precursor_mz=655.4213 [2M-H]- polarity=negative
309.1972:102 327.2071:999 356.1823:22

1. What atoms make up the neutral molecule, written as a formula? C20H28N2O2
2. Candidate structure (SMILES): O=C(O)CCCC1CCCC(NCCc2ccc3[nH]ccc3c2)C1
3. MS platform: Bruker timsTOF Pro 2
4. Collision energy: 40 eV
5. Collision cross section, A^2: 258.1
